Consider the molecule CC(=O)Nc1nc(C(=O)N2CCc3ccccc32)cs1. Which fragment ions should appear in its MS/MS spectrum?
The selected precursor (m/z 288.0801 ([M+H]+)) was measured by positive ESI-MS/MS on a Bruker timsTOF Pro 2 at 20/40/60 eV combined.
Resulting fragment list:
71.9907 69
99.0016 137
126.9966 771
169.0072 999
171.0034 53
246.0700 37
288.0806 232
Collision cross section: 160.9
